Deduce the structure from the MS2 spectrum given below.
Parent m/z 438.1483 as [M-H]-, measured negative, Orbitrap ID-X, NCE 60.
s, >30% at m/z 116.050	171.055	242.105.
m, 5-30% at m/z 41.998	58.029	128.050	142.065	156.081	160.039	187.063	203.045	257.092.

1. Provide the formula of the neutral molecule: C23H25N3O4S
2. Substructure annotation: amide, aniline nitrogen, sulfonamide, benzene ring
3. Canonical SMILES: CCc1noc(NC(C)=O)c1-c1ccc(C)c(S(=O)(=O)N2CCCc3ccccc32)c1
4. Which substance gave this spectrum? N-{3-ETHYL-4-[4-METHYL-3-(1,2,3,4-TETRAHYDROQUINOLINE-1-SULFONYL)PHENYL]-1,2-OXAZOL-5-YL}ACETAMIDE
